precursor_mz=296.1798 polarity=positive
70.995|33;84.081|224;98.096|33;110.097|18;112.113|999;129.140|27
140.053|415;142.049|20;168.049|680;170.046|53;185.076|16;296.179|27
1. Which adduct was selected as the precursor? [M+H]+
2. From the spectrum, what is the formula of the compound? C15H25N3OS
3. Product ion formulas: 168.049 C8H10NOS+; 140.053 C7H10NS+; 112.113 C7H14N+; 98.096 C6H12N+; 84.081 C5H10N+
4. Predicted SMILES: CCN1CCCC1CNC(=O)Cc1csc(C(C)C)n1
5. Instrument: Bruker timsTOF Pro 2
6. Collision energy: 40 eV
7. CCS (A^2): 171.0
